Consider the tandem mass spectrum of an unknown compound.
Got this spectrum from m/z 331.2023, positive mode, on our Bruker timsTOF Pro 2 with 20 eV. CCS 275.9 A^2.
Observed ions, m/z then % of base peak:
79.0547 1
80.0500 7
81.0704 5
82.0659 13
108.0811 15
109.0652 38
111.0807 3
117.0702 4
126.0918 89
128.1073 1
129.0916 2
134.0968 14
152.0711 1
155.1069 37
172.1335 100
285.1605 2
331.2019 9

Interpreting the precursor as [M+H]+ gives M = 331.2023 - 1.0073, i.e. 330.1950 Da.
Against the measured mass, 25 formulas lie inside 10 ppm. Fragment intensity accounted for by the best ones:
C16H27FN2O4 -1.4 ppm, 94%
C19H26N2O3 +2.1 ppm, 96%
C13H27N6O2P +5.2 ppm, 96%
C12H23FN8O2 +6.7 ppm, 96%
C16H30N2O3S -8.1 ppm, 94%
Rather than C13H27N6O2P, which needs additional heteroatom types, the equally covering C19H26N2O3 is selected (+2.1 ppm, RDBE 8).
Product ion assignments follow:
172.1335 C9H18NO2+, loss of C10H9NO
155.1069 C9H15O2+, loss of C10H12N2O
134.0968 C9H12N+, loss of C10H15NO3
126.0918 C7H12NO+, loss of C12H15NO2
109.0652 C7H9O+, loss of C12H18N2O2
108.0811 C7H10N+, loss of C12H17NO3
82.0659 C5H8N+, loss of C14H19NO3
81.0704 C6H9+, loss of C13H18N2O3
80.0500 C5H6N+, loss of C14H21NO3
This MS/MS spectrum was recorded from CCOC1CC(NC(=O)NC2Cc3ccccc3C2)C12CCCO2, which has the formula C19H26N2O3.
